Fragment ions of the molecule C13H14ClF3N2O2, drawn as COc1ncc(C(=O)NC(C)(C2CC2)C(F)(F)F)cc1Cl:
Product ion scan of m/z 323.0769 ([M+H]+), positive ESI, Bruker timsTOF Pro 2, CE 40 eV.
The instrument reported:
abundant, over 30%: 155.985 [C6H3ClNO2+]; 170.001 [C7H5ClNO2+]; 187.027 [C7H8ClN2O2+]. less abundant, 5 to 30%: 97.045 [C6H6F+]; 117.051 [C6H7F2+]; 142.006 [C6H5ClNO+]; 143.013; 144.021 [C6H7ClNO+]; 323.077 [C13H15ClF3N2O2+].
